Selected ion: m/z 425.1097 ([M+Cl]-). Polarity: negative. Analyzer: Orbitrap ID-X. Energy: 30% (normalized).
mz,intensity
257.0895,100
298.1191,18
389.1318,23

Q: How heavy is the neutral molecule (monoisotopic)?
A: 390.1400
Q: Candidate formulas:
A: C15H18N8O5 (+0.7 ppm), C13H28FN2O6PS (+3.4 ppm), C15H26F3O6P (-4.1 ppm), C17H24ClF5O2 (+4.6 ppm); 69 CHNOPSFCl formulas within 5 ppm
Q: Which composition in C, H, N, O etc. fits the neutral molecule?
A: C15H18N8O5
Q: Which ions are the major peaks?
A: 389.1318 C15H17N8O5-
Q: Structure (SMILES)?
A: CNC(=O)c1cnn(-c2nc(N)c3ncn(C4OC(CO)C(O)C4O)c3n2)c1
Q: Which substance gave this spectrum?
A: Regadenoson
